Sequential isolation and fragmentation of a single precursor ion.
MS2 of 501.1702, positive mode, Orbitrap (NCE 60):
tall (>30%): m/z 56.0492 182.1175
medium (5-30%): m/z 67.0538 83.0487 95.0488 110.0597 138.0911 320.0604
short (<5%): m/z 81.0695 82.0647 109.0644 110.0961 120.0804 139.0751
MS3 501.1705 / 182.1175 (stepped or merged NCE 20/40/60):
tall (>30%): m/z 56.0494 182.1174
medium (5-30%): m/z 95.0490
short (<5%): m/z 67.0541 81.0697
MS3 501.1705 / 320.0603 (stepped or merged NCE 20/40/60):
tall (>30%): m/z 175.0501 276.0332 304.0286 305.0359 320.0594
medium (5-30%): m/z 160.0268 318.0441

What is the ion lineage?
C25H27ClFN4O4+, minus C15H11ClFN3O2 gives C10H16NO2+
C25H27ClFN4O4+, minus C10H15NO2 gives C15H12ClFN3O2+
Question: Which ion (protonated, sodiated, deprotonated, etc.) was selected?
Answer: [M+H]+
Question: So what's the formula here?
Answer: C25H26ClFN4O4
Question: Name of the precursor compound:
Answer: Simotinib
Question: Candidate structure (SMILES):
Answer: COc1cc2ncnc(Nc3ccc(F)c(Cl)c3)c2cc1OCCN1CC2(CC2)C2(C1)OCCO2
